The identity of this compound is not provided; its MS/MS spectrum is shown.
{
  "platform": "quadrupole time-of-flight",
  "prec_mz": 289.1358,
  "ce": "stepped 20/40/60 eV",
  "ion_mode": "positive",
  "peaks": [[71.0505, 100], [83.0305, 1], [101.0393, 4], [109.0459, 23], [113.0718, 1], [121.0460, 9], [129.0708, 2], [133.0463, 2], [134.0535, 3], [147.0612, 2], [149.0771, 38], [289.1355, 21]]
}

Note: [M+H]+ assumed; M = 289.1358 - 1.0073 = 288.1285 Da.
Formula: C16H17FN2O2, +3.9 ppm, RDBE 9 (one of 27 candidates at 10 ppm).
Reading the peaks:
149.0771 C10H10F+, loss of C6H8N2O2
121.0460 C8H6F+, loss of C8H12N2O2
109.0459 C7H6F+, loss of C9H12N2O2; fluorobenzyl
71.0505 C4H7O+, loss of C12H11FN2O
Possible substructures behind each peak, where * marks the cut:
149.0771 *C1(c2cccc(F)c2)CCC1
71.0505 *C1CCCO1
The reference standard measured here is 5-[1-(3-fluorophenyl)cyclobutyl]-3-(oxolan-2-yl)-1,2,4-oxadiazole, C16H17FN2O2, Fc1cccc(C2(c3nc(C4CCCO4)no3)CCC2)c1.
Isomeric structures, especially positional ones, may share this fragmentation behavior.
